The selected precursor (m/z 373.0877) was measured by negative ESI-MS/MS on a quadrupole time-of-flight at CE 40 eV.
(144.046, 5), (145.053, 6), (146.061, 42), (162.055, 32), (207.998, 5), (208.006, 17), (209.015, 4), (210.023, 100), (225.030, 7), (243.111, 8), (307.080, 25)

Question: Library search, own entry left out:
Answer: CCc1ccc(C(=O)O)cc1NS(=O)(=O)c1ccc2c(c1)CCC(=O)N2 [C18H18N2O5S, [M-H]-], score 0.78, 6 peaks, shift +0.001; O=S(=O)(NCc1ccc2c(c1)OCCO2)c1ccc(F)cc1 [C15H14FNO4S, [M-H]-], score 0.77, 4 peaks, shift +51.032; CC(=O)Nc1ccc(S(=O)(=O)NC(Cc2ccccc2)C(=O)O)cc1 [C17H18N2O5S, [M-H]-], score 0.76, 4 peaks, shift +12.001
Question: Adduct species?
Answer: [M+HCOO]-
Question: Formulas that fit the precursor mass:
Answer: C14H17FN2O4S (+0.6 ppm), C17H16N2O3S (+4.1 ppm), C12H20ClF2N2O2P (-7.3 ppm); 78 CHNOPSFCl formulas within 10 ppm
Question: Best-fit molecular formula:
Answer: C14H17FN2O4S
Question: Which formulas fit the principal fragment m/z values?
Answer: 210.023 C9H8NO3S-, 146.061 C9H8NO-, 145.053 C9H7NO-, 144.046 C9H6NO-
Question: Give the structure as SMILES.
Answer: O=C1NCCc2ccc(S(=O)(=O)N3CC(F)CC3CO)cc21
